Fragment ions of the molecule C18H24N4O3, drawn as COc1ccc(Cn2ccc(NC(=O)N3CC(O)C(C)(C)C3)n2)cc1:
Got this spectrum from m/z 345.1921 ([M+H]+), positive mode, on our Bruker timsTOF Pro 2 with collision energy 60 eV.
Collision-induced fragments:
mass_to_charge:77.0391 i:16; mass_to_charge:78.0467 i:11; mass_to_charge:91.0547 i:15; mass_to_charge:106.0418 i:4; mass_to_charge:121.0652 i:100
Collision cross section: 190.9
